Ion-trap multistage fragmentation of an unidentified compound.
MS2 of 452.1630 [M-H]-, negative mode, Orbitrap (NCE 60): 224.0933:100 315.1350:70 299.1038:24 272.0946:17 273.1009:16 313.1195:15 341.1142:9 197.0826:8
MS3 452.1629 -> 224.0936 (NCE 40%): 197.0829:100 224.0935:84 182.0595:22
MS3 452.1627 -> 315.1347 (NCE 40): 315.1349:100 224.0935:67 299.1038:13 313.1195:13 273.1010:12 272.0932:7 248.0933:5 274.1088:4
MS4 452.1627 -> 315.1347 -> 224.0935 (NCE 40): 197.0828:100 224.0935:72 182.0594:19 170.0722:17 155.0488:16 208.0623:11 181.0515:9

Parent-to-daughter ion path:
C25H19FN7O- -(C13H9FN2O)-> C12H10N5-
C25H19FN7O- -(C7H4FNO)-> C18H15N6- -(C6H5N)-> C12H10N5-
Give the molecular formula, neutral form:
C25H20FN7O
Identify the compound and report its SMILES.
Cn1cc(-c2ccc3c(Nc4cccc(NC(=O)Nc5cccc(F)c5)c4)ncnc3c2)cn1
Which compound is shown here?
SP-96
